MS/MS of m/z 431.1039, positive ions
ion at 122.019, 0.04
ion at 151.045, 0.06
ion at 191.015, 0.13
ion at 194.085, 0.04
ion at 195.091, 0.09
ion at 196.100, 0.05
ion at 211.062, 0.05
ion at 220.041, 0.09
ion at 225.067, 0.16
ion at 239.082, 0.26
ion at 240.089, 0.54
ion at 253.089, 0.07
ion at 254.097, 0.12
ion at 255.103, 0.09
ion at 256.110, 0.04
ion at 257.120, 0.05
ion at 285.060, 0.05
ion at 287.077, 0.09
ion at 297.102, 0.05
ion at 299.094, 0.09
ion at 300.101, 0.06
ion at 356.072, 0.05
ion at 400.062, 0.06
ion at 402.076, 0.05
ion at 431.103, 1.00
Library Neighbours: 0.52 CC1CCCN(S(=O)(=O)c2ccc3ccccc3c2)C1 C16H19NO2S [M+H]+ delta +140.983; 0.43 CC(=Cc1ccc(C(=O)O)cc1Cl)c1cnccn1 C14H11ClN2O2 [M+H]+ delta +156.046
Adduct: [M+H]+
Formula: C22H17F3N2O2S
Fragments: 254.097 C19H12N+, 239.082 C14H11N2O2+, 195.091 C13H11N2+
Smiles: c12c(nc3ccccc3c1C(=O)O)C(=Cc1ccc(SC(F)(F)F)cc1)CN(C)C2
Instrument: Bruker timsTOF Pro 2
Collision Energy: stepped 20/40/60 eV
Ccs: 206.1
